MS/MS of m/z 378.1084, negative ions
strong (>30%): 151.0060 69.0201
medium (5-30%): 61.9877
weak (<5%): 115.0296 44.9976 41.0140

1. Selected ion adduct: [M+HCOO]-
2. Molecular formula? C14H16ClN7O
3. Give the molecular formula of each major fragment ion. 69.0201 CHN4-
4. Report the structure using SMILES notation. O=C(CCCn1cnnn1)NCCn1cnc2cc(Cl)ccc21
5. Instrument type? Orbitrap ID-X
6. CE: 60% (normalized)
